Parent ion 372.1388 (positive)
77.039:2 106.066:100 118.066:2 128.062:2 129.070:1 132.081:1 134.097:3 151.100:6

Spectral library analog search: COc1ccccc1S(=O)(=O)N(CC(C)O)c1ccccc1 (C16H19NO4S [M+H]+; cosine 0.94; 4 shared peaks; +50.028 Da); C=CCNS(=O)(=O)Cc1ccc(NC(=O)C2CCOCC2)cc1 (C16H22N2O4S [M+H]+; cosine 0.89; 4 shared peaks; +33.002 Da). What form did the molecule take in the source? [M+H]+. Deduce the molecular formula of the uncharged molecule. C19H21N3O3S. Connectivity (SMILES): Cc1ccc(-n2cc(S(=O)(=O)N(CC(C)O)c3ccccc3)cn2)cc1. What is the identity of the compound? N-(2-hydroxypropyl)-1-(4-methylphenyl)-N-phenyl-1H-pyrazole-4-sulfonamide. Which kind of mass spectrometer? Bruker timsTOF Pro 2. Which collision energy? 40 eV.
